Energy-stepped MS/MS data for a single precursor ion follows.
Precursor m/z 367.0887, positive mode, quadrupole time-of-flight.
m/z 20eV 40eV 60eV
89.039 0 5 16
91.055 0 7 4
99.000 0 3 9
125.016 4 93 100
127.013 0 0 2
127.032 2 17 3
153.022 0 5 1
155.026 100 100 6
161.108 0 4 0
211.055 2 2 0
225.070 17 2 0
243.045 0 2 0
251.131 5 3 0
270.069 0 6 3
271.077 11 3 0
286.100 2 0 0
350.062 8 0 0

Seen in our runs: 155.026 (C8H8ClO+) tops the low-energy scan, 125.016 (C5H5N2S+) tops the high-energy scan.
So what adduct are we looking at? [M+H]+
Which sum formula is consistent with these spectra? C17H19ClN2O3S
SMILES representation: COc1ccc(Cl)cc1CN1CCCc2ccc(S(N)(=O)=O)cc21
